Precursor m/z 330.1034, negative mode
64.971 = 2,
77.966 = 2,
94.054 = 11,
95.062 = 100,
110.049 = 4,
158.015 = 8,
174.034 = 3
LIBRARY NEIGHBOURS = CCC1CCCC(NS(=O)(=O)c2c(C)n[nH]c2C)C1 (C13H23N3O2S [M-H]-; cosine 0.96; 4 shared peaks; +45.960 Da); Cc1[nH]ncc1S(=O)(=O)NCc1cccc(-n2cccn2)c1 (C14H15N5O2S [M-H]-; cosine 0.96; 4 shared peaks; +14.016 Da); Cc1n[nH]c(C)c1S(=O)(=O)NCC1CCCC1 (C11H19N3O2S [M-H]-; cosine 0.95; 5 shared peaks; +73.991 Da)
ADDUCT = [M-H]-
CANDIDATE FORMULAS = C15H17N5O2S (+1.1 ppm), C10H20F3N5S2 (-1.6 ppm), C10H21NO11 (-2.4 ppm), C12H19Cl2N7 (+8.4 ppm); 58 CHNOPSFCl formulas within 10 ppm
FORMULA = C15H17N5O2S
FRAGMENTS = 174.034 C5H8N3O2S-, 95.062 C5H7N2-, 94.054 C5H6N2-
SMILES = S(=O)(=O)(NCc1cnn(-c2ccccc2)c1)c1c(C)n[nH]c1C
INSTRUMENT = Bruker timsTOF Pro 2
COLLISION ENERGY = 40 eV
CCS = 171.6
